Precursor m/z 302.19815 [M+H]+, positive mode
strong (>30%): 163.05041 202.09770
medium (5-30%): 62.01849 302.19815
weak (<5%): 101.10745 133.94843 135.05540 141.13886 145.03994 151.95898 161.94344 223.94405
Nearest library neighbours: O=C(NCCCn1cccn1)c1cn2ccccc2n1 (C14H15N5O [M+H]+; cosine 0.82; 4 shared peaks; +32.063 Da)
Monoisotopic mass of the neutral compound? 301.1903
Candidate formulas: C8H25ClFN9 (+1.1 ppm), C13H24FN5O2 (-1.8 ppm), C16H23N5O (+2.0 ppm), C14H28N3O2P (-3.5 ppm), C15H28ClN3O (-4.0 ppm); 6 CHNOPSFCl formulas within 5 ppm
What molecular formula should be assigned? C16H23N5O
Key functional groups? amide, tertiary amine, pyridine, piperazine
Identify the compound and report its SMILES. CC(CNC(=O)c1ccc2cc[nH]c2n1)N1CCN(C)CC1
Which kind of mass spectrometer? Orbitrap ID-X
Which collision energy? 30% (normalized)
